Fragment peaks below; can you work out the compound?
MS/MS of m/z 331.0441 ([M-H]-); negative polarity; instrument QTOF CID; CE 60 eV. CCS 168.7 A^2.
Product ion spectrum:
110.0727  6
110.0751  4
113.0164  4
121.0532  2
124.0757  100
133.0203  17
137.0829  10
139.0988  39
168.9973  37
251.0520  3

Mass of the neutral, [M-H]- basis: 331.0441 + 1.0073 = 332.0514 Da
Formula: C12H14ClFN4O2S, +1.1 ppm, RDBE 7 (one of 105 candidates at 10 ppm).
Fragment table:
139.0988 C6H11N4-, loss of C6H2ClFO2S
137.0829 C6H9N4-, loss of C6H4ClFO2S
113.0164 C6H6Cl-, loss of C6H7FN4O2S
110.0727 C5H8N3-, loss of C7H5ClFNO2S
Output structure O=S(=O)(Nc1nc(C(C)C)nn1C)c1cc(F)ccc1Cl, formula C12H14ClFN4O2S.
